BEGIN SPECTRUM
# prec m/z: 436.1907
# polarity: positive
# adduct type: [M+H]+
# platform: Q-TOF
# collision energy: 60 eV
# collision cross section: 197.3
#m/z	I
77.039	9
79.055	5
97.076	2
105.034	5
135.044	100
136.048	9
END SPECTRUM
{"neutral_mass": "435.1828", "precursor_ion": "C21H30N3O5S+", "fragments": "135.044 C8H7O2+; 105.034 C7H5O+; 77.039 C6H5+", "diagnostic_ions": "135.044 = methylenedioxybenzyl or methoxybenzoyl; 77.039 = phenyl", "formula": "C21H29N3O5S", "rdbe": "9", "groups": "amide; tertiary amine; benzene ring; piperazine", "smiles": "O=C(CN1CCN(Cc2ccc3c(c2)OCO3)CC1)N(C1CC1)C1CCS(=O)(=O)C1", "name": "2-{4-[(1,3-dioxaindan-5-yl)methyl]piperazin-1-yl}-N-cyclopropyl-N-(1,1-dioxo-1lambda6-thiolan-3-yl)acetamide"}
